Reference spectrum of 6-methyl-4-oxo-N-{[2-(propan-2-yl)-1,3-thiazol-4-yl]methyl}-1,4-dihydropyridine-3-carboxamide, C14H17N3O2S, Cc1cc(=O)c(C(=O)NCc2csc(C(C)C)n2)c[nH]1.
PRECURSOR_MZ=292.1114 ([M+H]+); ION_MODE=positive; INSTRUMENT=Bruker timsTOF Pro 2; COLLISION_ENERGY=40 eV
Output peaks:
    m=70.066 i=3
    m=70.996 i=27
    m=80.050 i=2 C5H6N+
    m=92.050 i=4 C6H6N+
    m=98.006 i=2 C4H4NS+
    m=108.045 i=2 C6H6NO+
    m=136.040 i=24 C7H6NO2+
    m=140.053 i=100 C7H10NS+
Collision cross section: 168.3
